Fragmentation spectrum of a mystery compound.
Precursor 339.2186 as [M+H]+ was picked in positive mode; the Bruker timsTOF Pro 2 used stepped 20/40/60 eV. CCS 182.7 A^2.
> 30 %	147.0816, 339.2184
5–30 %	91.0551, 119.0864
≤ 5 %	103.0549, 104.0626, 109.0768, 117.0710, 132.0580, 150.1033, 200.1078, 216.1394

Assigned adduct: [M+H]+. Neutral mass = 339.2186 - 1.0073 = 338.2113 Da.
Got 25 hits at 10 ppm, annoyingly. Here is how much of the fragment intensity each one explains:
C17H27FN4O2 -1.4 ppm, 99%
C20H26N4O +2.0 ppm, 100%
C18H31N2O2P -2.9 ppm, 98%
C17H30N4OS -8.0 ppm, 99%
Result: C20H26N4O (+2.0 ppm, RDBE 10). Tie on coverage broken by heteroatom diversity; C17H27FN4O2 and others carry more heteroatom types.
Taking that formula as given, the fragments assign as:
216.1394 C14H18NO+, loss of C6H9N3
147.0816 C10H11O+, loss of C10H16N4
119.0864 C9H11+, loss of C11H16N4O
109.0768 C6H9N2+, loss of C14H18N2O
91.0551 C7H7+, loss of C13H20N4O; benzyl/tropylium
Substructures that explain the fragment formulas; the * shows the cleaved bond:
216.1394 *CCN(CC*)C(=O)c1ccc(C(C)C)cc1
147.0816 *C(=O)c1ccc(C(C)C)cc1
119.0864 *c1ccc(C(C)C)cc1
109.0768 *c1nc(C)cnc1C
The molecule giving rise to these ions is Cc1cnc(C)c(N2CCN(C(=O)c3ccc(C(C)C)cc3)CC2)n1 (C20H26N4O).
